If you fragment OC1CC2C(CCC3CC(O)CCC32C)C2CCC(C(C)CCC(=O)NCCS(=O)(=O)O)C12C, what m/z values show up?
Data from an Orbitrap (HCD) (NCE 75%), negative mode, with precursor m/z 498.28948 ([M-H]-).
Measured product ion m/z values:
strong (>30%): 498.28815 [C26H44NO6S-] 124.00696 [C2H6NO3S-] 106.98040 [C2H3O3S-] 79.95695 [O3S-]
medium (5-30%): 80.96472 [HO3S-]
